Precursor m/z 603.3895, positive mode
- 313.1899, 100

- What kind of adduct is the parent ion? [2M+Na]+
- Neutral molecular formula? C17H26N2O2
- Degree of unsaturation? 6
- MS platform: Bruker timsTOF Pro 2
- Collision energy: 40 eV
- CCS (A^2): 270.2
